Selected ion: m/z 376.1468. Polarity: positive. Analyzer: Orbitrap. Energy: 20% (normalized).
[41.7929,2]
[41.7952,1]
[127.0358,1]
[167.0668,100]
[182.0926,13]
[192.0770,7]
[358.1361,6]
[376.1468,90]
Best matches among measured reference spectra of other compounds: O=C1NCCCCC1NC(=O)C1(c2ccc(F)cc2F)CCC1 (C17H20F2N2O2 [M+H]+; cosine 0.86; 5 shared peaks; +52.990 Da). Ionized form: [M+H]+. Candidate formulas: C19H19F2N3O3 (+0.2 ppm), C15H18FN9S (+1.4 ppm), C12H25ClF2N5O2P (-1.9 ppm); 51 CHNOPSFCl formulas within 5 ppm. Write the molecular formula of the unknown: C19H19F2N3O3. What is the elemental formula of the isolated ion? C19H20F2N3O3+. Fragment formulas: 358.1361 C19H18F2N3O2+; 192.0770 C9H10N3O2+; 182.0926 C8H12N3O2+; 167.0668 C10H9F2+. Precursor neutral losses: H2O (water) to 358.1361. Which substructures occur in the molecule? amide, benzene ring, pyrimidine, aryl fluoride. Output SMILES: C(NC(=O)C1(c2c(F)cccc2F)CCC1)c1nc2c(c(=O)[nH]1)COCC2.
